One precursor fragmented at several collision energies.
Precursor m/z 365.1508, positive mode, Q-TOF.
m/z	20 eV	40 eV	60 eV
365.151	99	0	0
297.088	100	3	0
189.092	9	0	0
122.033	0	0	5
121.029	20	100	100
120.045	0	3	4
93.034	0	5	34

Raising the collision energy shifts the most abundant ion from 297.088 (C16H13N2O4+) to 121.029 (C7H5O2+).
Adduct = [M+H]+
Fragments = 297.088 C16H13N2O4+, 121.029 C7H5O2+, 93.034 C6H5O+
Formula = C21H20N2O4
Name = 4-(cyclopentyloxy)-N-(2-methyl-1,3-dioxo-2,3-dihydro-1H-isoindol-5-yl)benzamide
Smiles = c12cc(NC(=O)c3ccc(OC4CCCC4)cc3)ccc1C(=O)N(C)C2=O
